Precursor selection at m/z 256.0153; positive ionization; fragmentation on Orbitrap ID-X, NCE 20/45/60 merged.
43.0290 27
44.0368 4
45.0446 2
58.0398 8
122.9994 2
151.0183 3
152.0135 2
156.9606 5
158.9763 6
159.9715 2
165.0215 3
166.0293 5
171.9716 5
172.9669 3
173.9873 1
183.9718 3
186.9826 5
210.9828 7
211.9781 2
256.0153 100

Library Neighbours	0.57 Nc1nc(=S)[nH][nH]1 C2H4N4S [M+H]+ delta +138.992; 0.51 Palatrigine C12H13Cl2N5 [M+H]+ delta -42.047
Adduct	[M+H]+
Neutral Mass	255.0079
Formula	C9H7Cl2N5
Groups	benzene ring; aryl chloride
Name	lamotrigine
Smiles	Nc1nnc(-c2cccc(Cl)c2Cl)c(N)n1
